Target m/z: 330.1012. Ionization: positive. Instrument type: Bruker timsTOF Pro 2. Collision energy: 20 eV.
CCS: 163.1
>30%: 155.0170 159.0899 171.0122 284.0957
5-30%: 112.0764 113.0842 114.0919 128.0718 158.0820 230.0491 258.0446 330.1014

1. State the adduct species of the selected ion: [M+H]+
2. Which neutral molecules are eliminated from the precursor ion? CH2O2 (formic acid (or H2O + CO)) to 284.0957
3. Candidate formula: C14H19NO6S
4. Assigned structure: COc1ccccc1S(=O)(=O)N1CC(C)(C)OCC1C(=O)O
